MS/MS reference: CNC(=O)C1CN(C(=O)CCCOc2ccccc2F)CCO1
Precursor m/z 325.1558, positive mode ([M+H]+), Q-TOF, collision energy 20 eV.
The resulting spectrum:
69.033:22[C4H5O+] 86.060:29[C4H8NO+] 145.098:971[C6H13N2O2+] 181.066:232[C10H10FO2+] 213.124:999 325.157:516[C16H22FN2O4+]
